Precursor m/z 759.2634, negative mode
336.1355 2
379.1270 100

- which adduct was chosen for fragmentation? [2M-H]-
- what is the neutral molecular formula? C19H19F3N2O3
- Key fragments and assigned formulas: 379.1270 C19H18F3N2O3-
- Instrument: Bruker timsTOF Pro 2
- Energy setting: 20 eV
- Collision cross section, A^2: 259.8
